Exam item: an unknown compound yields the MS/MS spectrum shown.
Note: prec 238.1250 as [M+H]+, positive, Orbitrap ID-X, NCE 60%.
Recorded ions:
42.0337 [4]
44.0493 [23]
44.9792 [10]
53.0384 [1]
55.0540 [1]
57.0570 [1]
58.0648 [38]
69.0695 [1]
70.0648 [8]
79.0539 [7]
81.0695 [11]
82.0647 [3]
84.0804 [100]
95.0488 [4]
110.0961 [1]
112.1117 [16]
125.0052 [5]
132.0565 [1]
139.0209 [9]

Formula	C13H19NOS
Groups	phenol, tertiary amine, thioether, benzene ring, pyrrolidine
Smiles	C(CC1CCCN1C)Sc1ccc(O)cc1
